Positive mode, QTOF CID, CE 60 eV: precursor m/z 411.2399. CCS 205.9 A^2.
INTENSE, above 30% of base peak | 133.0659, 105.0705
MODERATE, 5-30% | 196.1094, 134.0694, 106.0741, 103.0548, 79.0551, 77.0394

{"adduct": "[M+H]+", "formula": "C23H30N4O3", "groups": "amide; alcohol; aniline nitrogen; benzene ring; piperidine", "smiles": "Cc1cccc(C(=O)N2CCCC(n3ncc(N4CCC(O)CC4)cc3=O)C2)c1C"}
